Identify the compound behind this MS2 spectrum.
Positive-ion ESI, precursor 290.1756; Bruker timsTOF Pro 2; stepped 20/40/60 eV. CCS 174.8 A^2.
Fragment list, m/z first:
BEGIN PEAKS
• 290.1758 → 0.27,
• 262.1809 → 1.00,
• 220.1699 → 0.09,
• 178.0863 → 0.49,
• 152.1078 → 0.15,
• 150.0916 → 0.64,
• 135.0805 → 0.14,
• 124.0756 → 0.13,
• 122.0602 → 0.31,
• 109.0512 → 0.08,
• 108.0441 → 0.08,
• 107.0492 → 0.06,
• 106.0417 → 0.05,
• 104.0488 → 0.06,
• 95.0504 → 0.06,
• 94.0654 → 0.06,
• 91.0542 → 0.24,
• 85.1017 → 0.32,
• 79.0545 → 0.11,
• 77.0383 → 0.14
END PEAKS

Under [M+H-H2O]+, neutral M equals 290.1756 + 17.0033 = 307.1789 Da.
A 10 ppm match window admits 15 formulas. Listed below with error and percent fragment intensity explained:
C10H25N7O2S -0.5 ppm, 98%
C17H25NO4 +1.7 ppm, 98%
C11H26N5O3P +5.1 ppm, 87%
C10H22FN7O3 +6.7 ppm, 87%
Tied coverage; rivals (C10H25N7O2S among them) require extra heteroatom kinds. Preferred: C17H25NO4, +1.7 ppm, RDBE 6.
Interpretation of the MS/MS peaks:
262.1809 C16H24NO2+, loss of carbon monoxide (CO)
178.0863 C10H12NO2+, loss of C7H12O
150.0916 C9H12NO+, loss of C8H12O2
122.0602 C7H8NO+, loss of C10H16O2
85.1017 C6H13+, loss of C11H11NO3
Solution: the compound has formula C17H25NO4 and SMILES CCOc1cc(NC(=O)CC(CC)(CC)C(=O)O)ccc1C.
